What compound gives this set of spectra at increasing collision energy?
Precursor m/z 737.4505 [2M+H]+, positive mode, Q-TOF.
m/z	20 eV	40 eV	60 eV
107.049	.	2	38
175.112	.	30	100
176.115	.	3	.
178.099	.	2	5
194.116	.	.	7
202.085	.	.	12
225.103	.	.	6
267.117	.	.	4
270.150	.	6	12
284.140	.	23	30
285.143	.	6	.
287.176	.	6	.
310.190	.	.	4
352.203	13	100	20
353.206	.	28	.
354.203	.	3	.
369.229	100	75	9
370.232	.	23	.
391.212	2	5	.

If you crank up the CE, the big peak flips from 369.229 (C21H29N4O2+) to 175.112 (C12H15O+).
Fragments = 369.229 C21H29N4O2+; 352.203 C21H26N3O2+; 284.140 C16H18N3O2+; 270.150 C17H20NO2+; 202.085 C12H12NO2+; 175.112 C12H15O+; 107.049 C7H7O+
Formula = C21H28N4O2
Smiles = Cn1cc(C2NC(=O)CCC2NCc2cccc(OC3CCCC3)c2)cn1
